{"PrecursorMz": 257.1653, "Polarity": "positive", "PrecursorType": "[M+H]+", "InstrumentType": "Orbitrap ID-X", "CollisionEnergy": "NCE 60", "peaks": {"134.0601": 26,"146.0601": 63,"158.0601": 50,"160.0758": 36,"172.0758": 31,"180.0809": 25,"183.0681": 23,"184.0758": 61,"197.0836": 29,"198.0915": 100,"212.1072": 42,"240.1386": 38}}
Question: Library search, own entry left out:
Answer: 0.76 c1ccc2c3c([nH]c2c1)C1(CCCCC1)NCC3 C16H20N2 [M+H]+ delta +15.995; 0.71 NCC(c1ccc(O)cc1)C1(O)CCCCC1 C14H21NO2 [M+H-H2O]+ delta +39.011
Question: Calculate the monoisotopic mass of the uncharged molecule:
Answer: 256.1576
Question: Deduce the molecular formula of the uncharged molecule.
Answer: C16H20N2O
Question: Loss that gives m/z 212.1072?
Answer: C2H7N
Question: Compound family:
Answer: Phenanthrolines
Question: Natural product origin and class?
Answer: Alkaloids / Pseudoalkaloids
Question: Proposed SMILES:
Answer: C12CCCNC13CC(C)=CC2Cc1[nH]c(=O)ccc13
Question: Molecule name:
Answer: huperzine b
Question: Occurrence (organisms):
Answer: Lycopodiastrum casuarinoides, Huperzia serrata and 14 more
